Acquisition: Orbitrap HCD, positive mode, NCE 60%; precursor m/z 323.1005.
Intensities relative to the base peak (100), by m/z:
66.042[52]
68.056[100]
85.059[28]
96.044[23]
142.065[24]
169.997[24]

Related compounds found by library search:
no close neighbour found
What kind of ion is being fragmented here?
[M+Na]+
Formula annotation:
C16H16N2O4
Assign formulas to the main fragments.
169.997 C8H3NaO3+
Can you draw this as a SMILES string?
COc1ccc(C=NOC(=O)Nc2ccccc2OC)cc1
